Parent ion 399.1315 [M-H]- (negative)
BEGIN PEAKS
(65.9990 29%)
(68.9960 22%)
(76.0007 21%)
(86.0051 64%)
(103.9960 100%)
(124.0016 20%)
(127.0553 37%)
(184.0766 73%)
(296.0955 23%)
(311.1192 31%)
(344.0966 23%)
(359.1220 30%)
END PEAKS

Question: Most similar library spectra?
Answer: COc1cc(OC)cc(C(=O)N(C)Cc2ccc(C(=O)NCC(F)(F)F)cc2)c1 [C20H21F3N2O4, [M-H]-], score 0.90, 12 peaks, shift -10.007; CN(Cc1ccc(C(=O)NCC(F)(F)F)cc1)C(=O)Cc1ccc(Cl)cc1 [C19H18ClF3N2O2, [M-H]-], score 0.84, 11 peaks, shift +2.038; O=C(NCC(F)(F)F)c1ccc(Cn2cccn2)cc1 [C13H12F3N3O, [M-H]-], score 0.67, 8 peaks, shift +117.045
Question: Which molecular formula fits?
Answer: C22H19F3N2O2
Question: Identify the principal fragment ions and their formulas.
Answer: 359.1220 C22H16FN2O2-; 311.1192 C21H15N2O-; 184.0766 C12H10NO-; 127.0553 C10H7-; 86.0051 C3HFNO-
Question: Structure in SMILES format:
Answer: CN(Cc1ccc(C(=O)NCC(F)(F)F)cc1)C(=O)c1ccc2ccccc2c1
Question: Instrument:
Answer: Bruker timsTOF Pro 2
Question: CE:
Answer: 40 eV
Question: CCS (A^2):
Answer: 203.1
